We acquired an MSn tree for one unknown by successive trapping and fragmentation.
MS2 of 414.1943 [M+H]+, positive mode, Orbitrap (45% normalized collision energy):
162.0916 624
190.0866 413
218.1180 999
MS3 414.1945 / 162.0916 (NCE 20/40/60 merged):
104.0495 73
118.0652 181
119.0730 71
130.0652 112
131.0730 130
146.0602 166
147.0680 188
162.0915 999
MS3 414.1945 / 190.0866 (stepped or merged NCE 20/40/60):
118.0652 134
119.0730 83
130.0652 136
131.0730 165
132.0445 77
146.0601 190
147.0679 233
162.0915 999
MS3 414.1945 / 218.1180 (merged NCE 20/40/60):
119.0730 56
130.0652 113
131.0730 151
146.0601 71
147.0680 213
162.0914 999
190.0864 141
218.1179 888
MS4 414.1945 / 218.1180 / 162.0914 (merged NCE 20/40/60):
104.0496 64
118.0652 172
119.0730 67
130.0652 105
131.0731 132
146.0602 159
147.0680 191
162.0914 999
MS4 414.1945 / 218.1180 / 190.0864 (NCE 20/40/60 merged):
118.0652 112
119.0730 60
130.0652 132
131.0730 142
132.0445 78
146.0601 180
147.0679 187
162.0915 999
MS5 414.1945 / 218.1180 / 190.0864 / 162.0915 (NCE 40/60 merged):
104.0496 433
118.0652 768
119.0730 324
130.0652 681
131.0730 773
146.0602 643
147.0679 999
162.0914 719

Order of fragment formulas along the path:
C23H29ClN3O2+, minus C13H17ClN2O gives C10H12NO+
C23H29ClN3O2+, minus C12H17ClN2 gives C11H12NO2+
C23H29ClN3O2+, minus C10H13ClN2 gives C13H16NO2+, minus C3H4O gives C10H12NO+
C23H29ClN3O2+, minus C10H13ClN2 gives C13H16NO2+, minus C2H4 gives C11H12NO2+, minus CO gives C10H12NO+
Formula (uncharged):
C23H28ClN3O2
Structure, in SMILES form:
COc1cccc2c1CCC(=O)N2CCCN1CCN(c2cccc(Cl)c2)CC1
